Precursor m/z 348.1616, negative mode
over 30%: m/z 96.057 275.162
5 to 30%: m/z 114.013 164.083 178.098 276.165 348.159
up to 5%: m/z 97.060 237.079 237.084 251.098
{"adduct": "[M-H]-", "formula": "C15H23N7OS", "smiles": "Cc1nc(C)n(CC2CCCCN2CC(=O)Nc2nnc(C)s2)n1", "name": "2-{2-[(3,5-dimethyl-1H-1,2,4-triazol-1-yl)methyl]piperidin-1-yl}-N-(5-methyl-1,3,4-thiadiazol-2-yl)acetamide", "instrument": "Bruker timsTOF Pro 2", "collision_energy": "40 eV", "ccs": "185.3"}
